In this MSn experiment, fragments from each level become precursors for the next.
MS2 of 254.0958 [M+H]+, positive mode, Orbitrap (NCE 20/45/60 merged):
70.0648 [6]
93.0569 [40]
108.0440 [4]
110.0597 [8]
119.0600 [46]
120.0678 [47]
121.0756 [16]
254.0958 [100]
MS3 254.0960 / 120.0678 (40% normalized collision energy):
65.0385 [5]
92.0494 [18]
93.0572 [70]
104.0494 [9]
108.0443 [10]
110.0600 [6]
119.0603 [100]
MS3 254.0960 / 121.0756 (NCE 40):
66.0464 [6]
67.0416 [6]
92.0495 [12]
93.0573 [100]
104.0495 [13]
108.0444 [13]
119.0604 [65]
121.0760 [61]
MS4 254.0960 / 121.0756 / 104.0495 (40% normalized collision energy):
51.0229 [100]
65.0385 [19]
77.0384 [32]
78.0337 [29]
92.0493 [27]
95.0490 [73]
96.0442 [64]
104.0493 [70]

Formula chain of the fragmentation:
C11H16N3O2S+, minus C4H8NO2S gives C7H8N2+
C11H16N3O2S+, minus C4H7NO2S gives C7H9N2+, minus H3N gives C7H6N+
{"formula": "C11H15N3O2S", "smiles": "O=S(=O)(N1CCCC1)N1CCc2cccnc21"}
